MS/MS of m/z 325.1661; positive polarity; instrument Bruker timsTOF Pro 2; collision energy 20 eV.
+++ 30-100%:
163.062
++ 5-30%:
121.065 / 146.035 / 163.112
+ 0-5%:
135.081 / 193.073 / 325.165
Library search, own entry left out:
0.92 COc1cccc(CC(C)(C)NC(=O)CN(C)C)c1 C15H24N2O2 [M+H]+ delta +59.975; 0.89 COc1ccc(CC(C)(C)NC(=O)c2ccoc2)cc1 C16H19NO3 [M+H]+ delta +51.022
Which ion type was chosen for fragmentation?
[M+H]+
Neutral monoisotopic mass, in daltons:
324.1586
Formula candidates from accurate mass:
C18H20N4O2 (+0.6 ppm), C15H29FO2S2 (-1.5 ppm), C13H20F4N4O (+4.6 ppm), C14H16N10 (+8.9 ppm), C10H21FN6O5 (+9.5 ppm); 33 CHNOPSFCl formulas within 10 ppm
So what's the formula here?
C18H20N4O2
Putative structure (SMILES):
COc1ccccc1CC(C)(C)NC(=O)c1cn2cccnc2n1
Annotated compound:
N-[1-(2-methoxyphenyl)-2-methylpropan-2-yl]imidazo[1,2-a]pyrimidine-2-carboxamide
